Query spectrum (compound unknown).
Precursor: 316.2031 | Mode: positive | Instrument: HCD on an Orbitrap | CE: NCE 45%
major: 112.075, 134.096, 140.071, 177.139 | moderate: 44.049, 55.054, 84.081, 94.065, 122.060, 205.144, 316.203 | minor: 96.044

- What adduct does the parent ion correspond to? [M+H]+
- What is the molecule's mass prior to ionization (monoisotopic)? 315.1947
- Ion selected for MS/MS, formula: C18H26N3O2+
- Fragment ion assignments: 177.139 C11H17N2+, 140.071 C7H10NO2+, 134.096 C9H12N+, 122.060 C7H8NO+, 112.075 C6H10NO+, 94.065 C6H8N+, 84.081 C5H10N+, 44.049 C2H6N+
- Peak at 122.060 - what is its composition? C7H8NO+
- The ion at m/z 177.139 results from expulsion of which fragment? C7H9NO2
- Substructure-indicative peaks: 84.081 = tetrahydropyridinium (piperidine type)
- Composition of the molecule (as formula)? C18H25N3O2
- IHD? 8
- Structural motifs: amide; lactam; pyridine; piperidine
- What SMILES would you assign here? CN1CCC(C(=O)N2CCC(Cc3cccnc3)CC2)CC1=O
